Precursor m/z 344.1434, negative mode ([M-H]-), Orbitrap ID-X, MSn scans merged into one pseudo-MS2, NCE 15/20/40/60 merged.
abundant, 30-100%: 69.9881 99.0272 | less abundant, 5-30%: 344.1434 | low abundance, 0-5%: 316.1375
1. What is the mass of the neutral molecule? 345.1511
2. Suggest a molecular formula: C18H23N3O2S
3. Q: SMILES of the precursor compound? CCCc1nnsc1C(=O)NCC1(c2ccccc2)CCOCC1
